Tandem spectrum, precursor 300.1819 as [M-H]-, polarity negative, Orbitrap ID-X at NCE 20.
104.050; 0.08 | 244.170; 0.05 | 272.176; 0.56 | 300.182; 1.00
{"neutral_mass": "301.1903", "candidate_formulas": "C11H23F4N5 (+0.7 ppm), C15H27NO5 (+0.8 ppm), C16H31NS2 (-2.0 ppm), C16H23N5O (-3.6 ppm), C8H25ClFN9 (-4.6 ppm)", "formula": "C16H23N5O", "fragments": "104.050 C7H6N-", "smiles": "CC(CC(=O)Nc1ccccc1-c1nn[nH]n1)CC(C)(C)C"}
